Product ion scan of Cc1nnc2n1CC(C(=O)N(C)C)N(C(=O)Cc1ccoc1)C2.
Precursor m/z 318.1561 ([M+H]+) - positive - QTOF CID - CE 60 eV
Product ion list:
69.0456   0.07 / 72.0454   0.26 / 81.0344   0.85 / 84.0567   0.12 /
96.0561   1.00 / 110.0720   0.37 / 135.0671   0.09 / 137.0829   0.79
